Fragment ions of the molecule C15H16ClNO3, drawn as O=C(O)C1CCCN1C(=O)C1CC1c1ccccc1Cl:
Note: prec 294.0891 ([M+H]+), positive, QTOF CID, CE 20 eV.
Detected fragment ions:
70.0659 4 C4H8N+
116.0712 26 C5H10NO2+
143.0498 3 C10H7O+
144.0574 40
151.0317 3 C9H8Cl+
179.0263 100 C10H8ClO+
248.0842 23 C14H15ClNO+
294.0900 14 C15H17ClNO3+
CCS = 163.3
